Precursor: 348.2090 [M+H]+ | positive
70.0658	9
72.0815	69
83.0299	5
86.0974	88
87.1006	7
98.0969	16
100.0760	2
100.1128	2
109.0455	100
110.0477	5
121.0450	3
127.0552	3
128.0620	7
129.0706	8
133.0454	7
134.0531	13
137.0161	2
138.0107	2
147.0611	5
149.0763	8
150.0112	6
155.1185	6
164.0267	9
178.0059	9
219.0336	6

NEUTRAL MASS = 347.2009
FORMULA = C19H26FN3O2
PRECURSOR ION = C19H27FN3O2+
FRAGMENTS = 149.0763 C10H10F+; 134.0531 C9H7F+; 133.0454 C9H6F+; 109.0455 C7H6F+; 98.0969 C6H12N+; 86.0974 C5H12N+; 72.0815 C4H10N+; 70.0658 C4H8N+
SMILES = CCCN1CCCN(C(=O)NC2CC(c3ccccc3F)C2)CC1=O
INSTRUMENT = Bruker timsTOF Pro 2
COLLISION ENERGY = 60 eV
CCS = 188.6
